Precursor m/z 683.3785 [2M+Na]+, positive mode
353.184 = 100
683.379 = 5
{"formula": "C19H26N2O3", "instrument": "Bruker timsTOF Pro 2", "collision_energy": "20 eV", "ccs": "258.6"}
